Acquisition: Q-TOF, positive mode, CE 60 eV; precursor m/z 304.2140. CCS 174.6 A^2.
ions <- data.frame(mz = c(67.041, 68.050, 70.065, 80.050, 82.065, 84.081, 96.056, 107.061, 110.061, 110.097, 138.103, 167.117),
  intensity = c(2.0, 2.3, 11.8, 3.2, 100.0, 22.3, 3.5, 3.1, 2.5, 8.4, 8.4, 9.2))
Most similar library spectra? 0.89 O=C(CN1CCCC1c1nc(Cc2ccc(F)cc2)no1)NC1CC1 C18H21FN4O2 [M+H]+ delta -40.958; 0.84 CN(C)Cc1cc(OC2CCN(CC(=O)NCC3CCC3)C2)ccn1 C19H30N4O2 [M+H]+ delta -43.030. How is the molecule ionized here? [M+H]+. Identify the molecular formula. C16H25N5O. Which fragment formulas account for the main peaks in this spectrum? 167.117 C9H15N2O+; 138.103 C7H12N3+; 107.061 C6H7N2+; 96.056 C4H6N3+; 84.081 C5H10N+; 82.065 C5H8N+; 80.050 C5H6N+; 70.065 C4H8N+. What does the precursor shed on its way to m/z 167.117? C7H11N3. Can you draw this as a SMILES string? O=C(CN1CCCC1c1nnc2n1CCCCC2)NC1CC1. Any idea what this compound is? N-cyclopropyl-2-(2-{5H,6H,7H,8H,9H-[1,2,4]triazolo[4,3-a]azepin-3-yl}pyrrolidin-1-yl)acetamide.
